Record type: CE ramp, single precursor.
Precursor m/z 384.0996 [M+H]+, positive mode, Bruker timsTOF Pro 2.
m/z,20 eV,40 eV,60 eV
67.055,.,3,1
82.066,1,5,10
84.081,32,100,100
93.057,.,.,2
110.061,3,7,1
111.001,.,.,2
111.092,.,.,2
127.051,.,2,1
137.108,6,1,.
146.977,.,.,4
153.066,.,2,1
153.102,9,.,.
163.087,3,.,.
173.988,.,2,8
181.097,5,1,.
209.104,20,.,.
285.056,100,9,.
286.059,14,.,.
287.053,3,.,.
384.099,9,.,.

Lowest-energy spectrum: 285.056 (C13H15Cl2N2O+) on top. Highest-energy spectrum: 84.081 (C5H10N+) on top.
{"formula": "C16H19Cl2N5O2", "smiles": "Cc1cc(Cl)c(NC(=O)N2CCCC(n3cc(CO)nn3)C2)cc1Cl"}
